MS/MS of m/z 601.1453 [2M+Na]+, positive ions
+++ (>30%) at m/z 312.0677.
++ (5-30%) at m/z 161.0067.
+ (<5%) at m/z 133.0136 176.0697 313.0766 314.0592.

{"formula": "C15H15NO3S", "smiles": "COC(=O)C1CCCN1C(=O)c1ccc2sccc2c1", "instrument": "Bruker timsTOF Pro 2", "collision_energy": "60 eV", "ccs": "240.4"}
